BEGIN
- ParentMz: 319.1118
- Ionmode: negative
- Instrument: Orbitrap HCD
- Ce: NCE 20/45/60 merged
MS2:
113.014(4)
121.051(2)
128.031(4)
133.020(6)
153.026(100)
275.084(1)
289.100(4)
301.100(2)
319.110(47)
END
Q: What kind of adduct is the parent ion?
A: [M-H]-
Q: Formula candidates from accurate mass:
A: C14H22FO5P (+0.6 ppm), C14H14F2N6O (-2.0 ppm), C8H22ClFN6O2S (-2.1 ppm), C16H17F5O (-2.7 ppm), C9H23ClFN4O3P (+3.3 ppm); 31 CHNOPSFCl formulas within 5 ppm
Q: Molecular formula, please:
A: C14H14F2N6O
Q: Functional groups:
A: alcohol; aniline nitrogen; benzene ring; pyrazole; pyrimidine; aryl fluoride
Q: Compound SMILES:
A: Cn1ncc2c(NCCO)nc(Nc3ccc(F)c(F)c3)nc21
